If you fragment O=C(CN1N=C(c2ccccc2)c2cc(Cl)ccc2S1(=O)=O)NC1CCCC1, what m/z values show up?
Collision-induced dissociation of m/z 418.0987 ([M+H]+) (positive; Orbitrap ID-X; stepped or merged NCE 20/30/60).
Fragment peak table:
Intense [over 30%]: 205.0761 [C14H9N2+] / 305.0144 [C14H10ClN2O2S+] / 350.0355 [C15H13ClN3O3S+] / 418.0983 [C20H21ClN3O3S+]. Moderate [5 to 30%]: 206.0838 / 241.0527 [C14H10ClN2+] / 293.0146 [C13H10ClN2O2S+]. Faint [up to 5%]: 98.0962 [C6H12N+] / 184.0339 / 213.0342 / 214.0418 [C13H9ClN+] / 224.0405 [C13H8N2S+] / 259.0093 [C13H8ClN2S+] / 262.9928 [C13H8ClO2S+] / 278.0038 [C13H9ClNO2S+] / 287.0044 [C14H8ClN2OS+].
